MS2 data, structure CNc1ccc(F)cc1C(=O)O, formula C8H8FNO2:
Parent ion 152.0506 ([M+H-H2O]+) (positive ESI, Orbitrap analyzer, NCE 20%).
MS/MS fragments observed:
152.050:999
124.055:532
97.045:95
134.040:64
109.045:37
123.024:35
